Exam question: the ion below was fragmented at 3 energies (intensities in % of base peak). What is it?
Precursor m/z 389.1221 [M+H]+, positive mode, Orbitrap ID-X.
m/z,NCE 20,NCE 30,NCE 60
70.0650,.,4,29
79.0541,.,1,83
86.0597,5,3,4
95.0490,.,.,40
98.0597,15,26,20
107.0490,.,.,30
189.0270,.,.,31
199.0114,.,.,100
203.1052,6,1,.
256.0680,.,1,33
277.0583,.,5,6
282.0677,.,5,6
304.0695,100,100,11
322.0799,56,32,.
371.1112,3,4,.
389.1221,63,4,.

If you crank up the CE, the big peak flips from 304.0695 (C15H9F3N3O+) to 199.0114 (C8H2F3N2O+).
Fragments: 322.0799 C15H11F3N3O2+, 304.0695 C15H9F3N3O+, 256.0680 C14H8F2N3+, 199.0114 C8H2F3N2O+, 189.0270 C7H4F3N2O+, 98.0597 C5H8NO+, 79.0541 C6H7+, 70.0650 C4H8N+
Formula: C19H15F3N4O2
Smiles: N#Cc1cc(C(=O)Nc2cccc(CN3CCCC3=O)c2)cnc1C(F)(F)F
